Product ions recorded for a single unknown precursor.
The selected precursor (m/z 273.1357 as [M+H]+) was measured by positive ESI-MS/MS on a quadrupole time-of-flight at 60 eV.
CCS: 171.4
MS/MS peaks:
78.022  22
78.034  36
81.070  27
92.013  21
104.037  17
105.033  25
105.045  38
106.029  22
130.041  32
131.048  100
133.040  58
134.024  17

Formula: C14H16N4O2
Name: 2-{3-methyl-[1,2]oxazolo[5,4-b]pyridin-5-yl}-5-(3-methylbutyl)-1,3,4-oxadiazole
Smiles: Cc1noc2ncc(-c3nnc(CCC(C)C)o3)cc12
